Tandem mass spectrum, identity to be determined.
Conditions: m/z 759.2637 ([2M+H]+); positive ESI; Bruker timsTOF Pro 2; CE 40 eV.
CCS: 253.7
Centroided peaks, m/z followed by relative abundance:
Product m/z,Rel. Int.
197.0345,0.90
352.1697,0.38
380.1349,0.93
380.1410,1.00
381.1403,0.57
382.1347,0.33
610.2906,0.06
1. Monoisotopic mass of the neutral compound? 379.1299
2. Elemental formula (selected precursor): C36H45Cl2N6O8+
3. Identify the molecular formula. C18H22ClN3O4
4. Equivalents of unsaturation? 9
5. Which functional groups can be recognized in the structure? amide, methoxy, benzene ring, pyrrolidine, aryl chloride
6. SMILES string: CCCOc1ccc(Cl)cc1C(=O)N1CC(OC)CC1c1nc(C)no1
